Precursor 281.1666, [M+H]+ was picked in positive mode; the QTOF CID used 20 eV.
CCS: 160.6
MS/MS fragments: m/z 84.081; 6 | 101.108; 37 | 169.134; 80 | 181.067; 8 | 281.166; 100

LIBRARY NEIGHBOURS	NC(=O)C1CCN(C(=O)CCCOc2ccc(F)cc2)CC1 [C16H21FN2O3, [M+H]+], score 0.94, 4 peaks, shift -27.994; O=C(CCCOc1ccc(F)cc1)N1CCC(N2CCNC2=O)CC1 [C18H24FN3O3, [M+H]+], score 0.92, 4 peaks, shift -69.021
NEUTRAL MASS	280.1587
CANDIDATE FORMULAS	C15H21FN2O2 (+2.2 ppm), C8H18F2N8O (+7.7 ppm), C10H24N4O3S (+8.6 ppm), C12H25FN2O2S (-9.8 ppm); 13 CHNOPSFCl formulas within 10 ppm
FORMULA	C15H21FN2O2
PRECURSOR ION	C15H22FN2O2+
SMILES	NCC1CCN(C(=O)CCCOc2ccccc2F)C1
NAME	1-[3-(aminomethyl)pyrrolidin-1-yl]-4-(2-fluorophenoxy)butan-1-one
